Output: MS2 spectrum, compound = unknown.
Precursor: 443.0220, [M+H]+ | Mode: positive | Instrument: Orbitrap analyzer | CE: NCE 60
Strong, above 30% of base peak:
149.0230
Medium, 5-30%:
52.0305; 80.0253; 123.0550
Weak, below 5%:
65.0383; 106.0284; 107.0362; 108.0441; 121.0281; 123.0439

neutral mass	442.0164
precursor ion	C20H16BrN2O5+
formula	C20H15BrN2O5
rdbe	14
smiles	O=C(NN=Cc1ccc(COc2ccc(Br)cc2)o1)c1ccc2c(c1)OCO2
